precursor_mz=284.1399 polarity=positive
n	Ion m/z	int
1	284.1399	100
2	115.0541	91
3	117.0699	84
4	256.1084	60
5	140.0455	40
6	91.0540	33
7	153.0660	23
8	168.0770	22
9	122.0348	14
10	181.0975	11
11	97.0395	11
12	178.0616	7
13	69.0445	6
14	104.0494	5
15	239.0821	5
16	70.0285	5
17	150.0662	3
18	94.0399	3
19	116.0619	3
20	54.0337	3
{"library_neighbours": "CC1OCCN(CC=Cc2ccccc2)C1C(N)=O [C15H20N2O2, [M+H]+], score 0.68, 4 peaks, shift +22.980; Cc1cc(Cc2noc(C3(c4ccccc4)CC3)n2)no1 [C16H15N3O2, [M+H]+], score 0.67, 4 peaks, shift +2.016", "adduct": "[M+H]+", "neutral_mass": "283.1321", "candidate_formulas": "C10H23Cl2N5 (-1.5 ppm), C16H17N3O2 (+1.9 ppm), C13H18FN3O3 (-2.1 ppm), C14H22NO3P (-3.9 ppm), C8H21N5O4S (+4.2 ppm); 12 CHNOPSFCl formulas within 5 ppm", "formula": "C16H17N3O2", "neutral_losses": "C2H4 (ethylene) to 256.1084", "groups": "ester, benzene ring, pyrimidine", "smiles": "CCOC(=O)c1cnc(NC2(c3ccccc3)CC2)nc1", "instrument": "Orbitrap ID-X", "collision_energy": "stepped or merged NCE 20/30/60"}
